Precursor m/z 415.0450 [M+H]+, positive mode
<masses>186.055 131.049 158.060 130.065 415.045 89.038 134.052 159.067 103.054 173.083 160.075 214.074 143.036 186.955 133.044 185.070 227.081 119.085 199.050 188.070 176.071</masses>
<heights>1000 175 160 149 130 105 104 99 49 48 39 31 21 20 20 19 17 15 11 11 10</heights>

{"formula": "C20H16BrFN2O2", "precursor_ion": "C20H17BrFN2O2+", "fragments": "186.055 C11H8NO2+; 160.075 C10H10NO+; 159.067 C10H9NO+; 158.060 C10H8NO+; 134.052 C9H7F+; 130.065 C9H8N+; 103.054 C8H7+; 89.038 C7H5+", "rdbe": "13", "smiles": "c1(C(=O)NC2CC2c2ccc(Br)c(F)c2)cn(C)c(=O)c2ccccc12", "instrument": "Orbitrap ID-X", "collision_energy": "merged NCE 20/45/60"}
